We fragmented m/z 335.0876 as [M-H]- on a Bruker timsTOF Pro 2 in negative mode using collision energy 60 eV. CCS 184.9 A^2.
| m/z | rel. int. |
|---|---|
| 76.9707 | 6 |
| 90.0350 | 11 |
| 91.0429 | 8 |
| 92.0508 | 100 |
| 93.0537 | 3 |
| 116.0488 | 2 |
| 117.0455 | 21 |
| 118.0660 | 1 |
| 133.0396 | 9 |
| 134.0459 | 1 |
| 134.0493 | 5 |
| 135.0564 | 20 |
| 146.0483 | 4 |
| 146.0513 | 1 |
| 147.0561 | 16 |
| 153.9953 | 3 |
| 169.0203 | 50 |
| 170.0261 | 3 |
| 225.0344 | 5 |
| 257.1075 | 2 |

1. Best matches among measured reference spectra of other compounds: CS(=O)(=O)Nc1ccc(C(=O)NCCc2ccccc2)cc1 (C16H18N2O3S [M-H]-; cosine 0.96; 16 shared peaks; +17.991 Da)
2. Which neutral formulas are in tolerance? C16H17FN2O3S (+1.4 ppm), C8H21FN4O5S2 (+3.4 ppm), C12H16F3N4O2P (-4.2 ppm), C10H20Cl2F2N4O2 (+5.2 ppm), C8H22ClFN6OS2 (-6.0 ppm); 93 CHNOPSFCl formulas within 10 ppm
3. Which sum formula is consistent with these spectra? C16H17FN2O3S
4. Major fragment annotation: 147.0561 C8H7N2O-; 135.0564 C7H7N2O-; 133.0396 C7H5N2O-; 117.0455 C7H5N2-; 92.0508 C6H6N-; 91.0429 C6H5N-; 90.0350 C6H4N-; 76.9707 CHO2S-
5. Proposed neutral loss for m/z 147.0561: C8H9FO2S
6. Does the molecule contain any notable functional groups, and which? amide; aniline nitrogen; sulfonamide; benzene ring; aryl fluoride
7. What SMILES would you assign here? CS(=O)(=O)Nc1ccc(C(=O)NCCc2ccccc2F)cc1
